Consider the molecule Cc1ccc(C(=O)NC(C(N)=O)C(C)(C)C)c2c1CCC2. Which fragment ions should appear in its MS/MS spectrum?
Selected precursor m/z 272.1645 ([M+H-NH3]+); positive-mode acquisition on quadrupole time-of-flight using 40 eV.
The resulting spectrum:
91.0546 ... 17
115.0544 ... 4
116.0621 ... 9
129.0706 ... 4
131.0858 ... 51
159.0809 ... 100
CCS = 163.8
